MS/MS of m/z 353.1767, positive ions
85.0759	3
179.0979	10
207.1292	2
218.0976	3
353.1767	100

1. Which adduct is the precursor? [M+H]+
2. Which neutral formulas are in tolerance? C20H21FN4O (-1.5 ppm), C17H27F3O2S (+2.9 ppm), C22H25ClN2 (-3.4 ppm); 25 CHNOPSFCl formulas within 5 ppm
3. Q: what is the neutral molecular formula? C20H21FN4O
4. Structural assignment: CC(C(=O)N1CCNC(c2cccc(F)c2)C1)n1cnc2ccccc21
5. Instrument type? Orbitrap ID-X
6. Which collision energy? NCE 20
